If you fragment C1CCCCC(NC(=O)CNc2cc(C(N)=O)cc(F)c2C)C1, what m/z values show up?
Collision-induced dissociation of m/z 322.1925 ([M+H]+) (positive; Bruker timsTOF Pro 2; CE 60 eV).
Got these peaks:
MZ: 83.030 89.039 109.045 116.050 134.040 136.056 137.040 164.051
I: 11.7 2.1 52.4 4.3 16.9 23.9 12.4 100.0
annotation: - [C7H5+] [C7H6F+] [C8H6N+] [C8H5FN+] [C8H7FN+] [C8H6FO+] [C9H7FNO+]
Collision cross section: 183.6
